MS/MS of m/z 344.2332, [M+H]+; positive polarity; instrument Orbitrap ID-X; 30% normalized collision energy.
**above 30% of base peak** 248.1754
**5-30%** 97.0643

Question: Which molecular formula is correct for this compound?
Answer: C20H29N3O2
Question: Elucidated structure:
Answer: CC1(C)CC1C(=O)N1CCC(c2nccc(C3CCOCC3)n2)CC1
